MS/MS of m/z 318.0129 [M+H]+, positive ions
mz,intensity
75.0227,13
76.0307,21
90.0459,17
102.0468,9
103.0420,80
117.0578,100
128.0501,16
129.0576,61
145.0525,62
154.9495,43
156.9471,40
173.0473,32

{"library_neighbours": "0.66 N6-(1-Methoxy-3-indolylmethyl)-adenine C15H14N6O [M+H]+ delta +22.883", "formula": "C15H12BrNO2", "rdbe": "10", "groups": "imide, benzene ring, aryl bromide", "smiles": "O=C1C2C3C=CC(C3)C2C(=O)N1c1ccc(Br)cc1", "instrument": "Bruker timsTOF Pro 2", "collision_energy": "60 eV", "ccs": "160.5"}
